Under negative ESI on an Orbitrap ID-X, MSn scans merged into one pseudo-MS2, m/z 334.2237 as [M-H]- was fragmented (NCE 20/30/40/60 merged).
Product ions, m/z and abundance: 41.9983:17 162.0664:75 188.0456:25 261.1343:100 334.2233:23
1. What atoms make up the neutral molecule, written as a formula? C17H29N5O2
2. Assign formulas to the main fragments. 261.1343 C13H17N4O2-; 188.0456 C9H6N3O2-; 162.0664 C8H8N3O-
3. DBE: 6
4. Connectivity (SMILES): CCN(CC)C(=O)Nc1cc(NC(=O)N(CC)CC)c(C)nc1C
